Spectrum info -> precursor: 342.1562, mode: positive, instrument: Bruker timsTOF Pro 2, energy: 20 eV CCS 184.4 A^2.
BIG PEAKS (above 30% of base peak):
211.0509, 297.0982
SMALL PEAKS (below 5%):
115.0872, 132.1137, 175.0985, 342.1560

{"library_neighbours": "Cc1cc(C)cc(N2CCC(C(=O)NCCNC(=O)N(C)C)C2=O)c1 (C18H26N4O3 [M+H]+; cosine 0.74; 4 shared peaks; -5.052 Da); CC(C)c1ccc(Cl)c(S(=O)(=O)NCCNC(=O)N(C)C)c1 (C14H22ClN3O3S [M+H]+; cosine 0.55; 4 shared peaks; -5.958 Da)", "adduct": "[M+H]+", "neutral_mass": "341.1488", "formula": "C17H19N5O3", "fragments": "297.0982 C15H13N4O3+, 211.0509 C12H7N2O2+, 132.1137 C5H14N3O+", "groups": "amide; urea; benzene ring; furan; pyrazole", "smiles": "CN(C)C(=O)NCCNC(=O)c1c[nH]nc1-c1cc2ccccc2o1"}
